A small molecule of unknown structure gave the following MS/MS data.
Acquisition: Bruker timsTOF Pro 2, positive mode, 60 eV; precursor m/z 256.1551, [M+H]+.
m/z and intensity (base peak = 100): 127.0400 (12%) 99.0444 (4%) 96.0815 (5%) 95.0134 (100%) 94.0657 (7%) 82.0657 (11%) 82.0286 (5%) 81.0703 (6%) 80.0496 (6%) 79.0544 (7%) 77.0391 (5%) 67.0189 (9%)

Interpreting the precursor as [M+H]+ gives M = 256.1551 - 1.0073, i.e. 255.1478 Da.
The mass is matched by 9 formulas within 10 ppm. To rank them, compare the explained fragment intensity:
C13H21NO4 +3.0 ppm, 100%
C11H18FN5O -6.7 ppm, 93%
C14H17N5 -2.2 ppm, 35%
The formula C13H21NO4 best accounts for the observed fragments, at +3.0 ppm and RDBE 4.
Fragment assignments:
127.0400 C6H7O3+, loss of C7H15NO
95.0134 C5H3O2+, loss of C8H19NO2
94.0657 C6H8N+, loss of C7H14O4
82.0657 C5H8N+, loss of C8H14O4
82.0286 C4H4NO+, loss of C9H18O3
81.0703 C6H9+, loss of C7H13NO4
80.0496 C5H6N+, loss of C8H16O4
79.0544 C6H7+, loss of C7H15NO4
67.0189 C4H3O+, loss of C9H19NO3
These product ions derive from COC(=O)C1(C(=O)N2CCC(C)C(OC)C2)CC1, molecular formula C13H21NO4.
